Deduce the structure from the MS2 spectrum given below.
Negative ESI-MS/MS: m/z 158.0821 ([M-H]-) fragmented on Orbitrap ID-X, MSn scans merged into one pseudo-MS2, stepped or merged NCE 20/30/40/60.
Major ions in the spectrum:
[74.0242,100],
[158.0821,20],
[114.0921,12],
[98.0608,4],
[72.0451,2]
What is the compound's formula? C7H13NO3
Any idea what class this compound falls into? Amino acids, peptides, and analogues
Tentative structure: CC(C)CC(=O)NCC(=O)O
What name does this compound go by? N-Isovaleroylglycine
